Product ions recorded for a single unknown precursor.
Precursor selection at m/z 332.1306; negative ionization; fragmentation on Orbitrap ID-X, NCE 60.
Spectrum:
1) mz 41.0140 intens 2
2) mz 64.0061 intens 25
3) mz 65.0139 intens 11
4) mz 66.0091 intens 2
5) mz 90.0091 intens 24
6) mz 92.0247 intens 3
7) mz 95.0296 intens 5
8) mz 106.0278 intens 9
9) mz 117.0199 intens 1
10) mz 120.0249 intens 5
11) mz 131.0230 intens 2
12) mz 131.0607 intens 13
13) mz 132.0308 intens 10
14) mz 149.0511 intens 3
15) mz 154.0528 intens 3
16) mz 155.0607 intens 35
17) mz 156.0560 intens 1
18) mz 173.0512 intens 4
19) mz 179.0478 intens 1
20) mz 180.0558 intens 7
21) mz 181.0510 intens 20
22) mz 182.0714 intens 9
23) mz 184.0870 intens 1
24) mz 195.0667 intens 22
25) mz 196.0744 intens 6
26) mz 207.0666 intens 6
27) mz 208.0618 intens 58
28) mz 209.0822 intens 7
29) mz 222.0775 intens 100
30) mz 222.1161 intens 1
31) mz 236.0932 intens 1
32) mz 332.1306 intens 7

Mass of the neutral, [M-H]- basis: 332.1306 + 1.0073 = 333.1379 Da
Note: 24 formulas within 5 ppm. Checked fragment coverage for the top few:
C13H23F4NO2S -2.1 ppm, 61%
C14H19N7OS +2.1 ppm, 95%
C10H24FN3O6S +2.7 ppm, 56%
C15H21F2NO5 -2.7 ppm, 57%
C19H16FN5 -3.3 ppm, 100%
C19H16FN5 accounts for m/z 95.0296 as C6H4F-, something the runner-up C14H19N7OS cannot do.
Going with C19H16FN5 here - most fragments fit it, -3.3 ppm off, RDBE 14.
Candidate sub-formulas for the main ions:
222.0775 C12H8N5-, loss of C7H7F
209.0822 C12H9N4-, loss of C7H6FN
208.0618 C11H6N5-, loss of C8H9F
196.0744 C11H8N4-, loss of C8H7FN
195.0667 C11H7N4-, loss of C8H8FN
180.0558 C11H6N3-, loss of C8H9FN2
132.0308 C5H2N5-, loss of C14H13F
The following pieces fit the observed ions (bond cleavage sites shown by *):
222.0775 *Nc1ncnc2c1cnn2-c1ccccc1C
209.0822 *c1ncnc2c1cnn2-c1ccccc1C
208.0618 *Nc1ncnc2c1cnn2-c1ccccc1*
196.0744 *c1ccccc1-n1ncc2c(*)ncnc21
These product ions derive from Cc1ccccc1-n1ncc2c(NCc3ccc(F)cc3)ncnc21, molecular formula C19H16FN5.
